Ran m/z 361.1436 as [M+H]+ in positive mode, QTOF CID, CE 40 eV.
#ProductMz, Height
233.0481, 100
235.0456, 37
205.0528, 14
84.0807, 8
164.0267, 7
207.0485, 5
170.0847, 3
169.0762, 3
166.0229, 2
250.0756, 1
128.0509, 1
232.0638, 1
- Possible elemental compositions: C14H14F2N10 (-2.1 ppm), C18H21ClN4O2 (+2.8 ppm), C18H29ClOS2 (+4.1 ppm), C12H26ClFN4O3S (-9.7 ppm); 92 CHNOPSFCl formulas within 10 ppm
- Which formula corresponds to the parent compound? C18H21ClN4O2
- Precursor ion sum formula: C18H22ClN4O2+
- What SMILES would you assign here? Cc1nn(-c2ccc(C(=O)NC3CCCCNC3=O)cc2)c(C)c1Cl
